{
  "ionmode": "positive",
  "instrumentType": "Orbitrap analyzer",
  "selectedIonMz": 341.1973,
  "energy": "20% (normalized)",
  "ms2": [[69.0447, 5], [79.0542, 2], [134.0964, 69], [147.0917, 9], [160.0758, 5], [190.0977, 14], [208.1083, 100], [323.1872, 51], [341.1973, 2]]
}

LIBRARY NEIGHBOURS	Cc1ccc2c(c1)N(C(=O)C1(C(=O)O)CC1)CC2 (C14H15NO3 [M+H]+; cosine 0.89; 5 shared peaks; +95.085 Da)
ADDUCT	[M+H]+
FORMULA	C19H24N4O2
FRAGMENTS	323.1872 C19H23N4O+; 208.1083 C10H14N3O2+; 134.0964 C9H12N+
RDBE	10
SMILES	c1ccc2c(c1)N(C(=O)NC1CC(Cn3cccn3)CC1O)CCC2
